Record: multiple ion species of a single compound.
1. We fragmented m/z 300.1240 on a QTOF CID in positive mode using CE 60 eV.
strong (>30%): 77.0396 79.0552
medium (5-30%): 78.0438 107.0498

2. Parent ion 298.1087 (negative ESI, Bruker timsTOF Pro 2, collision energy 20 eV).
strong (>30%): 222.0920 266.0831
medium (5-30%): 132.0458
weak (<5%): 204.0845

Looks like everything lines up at 299.1167 from 300.1240 as [M+H]+, 299.1160 from 298.1087 as [M-H]- neutral.
Question: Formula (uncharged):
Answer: C17H17NO4
Question: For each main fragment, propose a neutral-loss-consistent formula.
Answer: from the [M-H]- precursor, 266.0831 C16H12NO3-; 222.0920 C15H12NO-; 132.0458 C8H6NO-
Question: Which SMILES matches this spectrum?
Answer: COC(=O)Cc1ccccc1NC(=O)c1ccoc1C1CC1
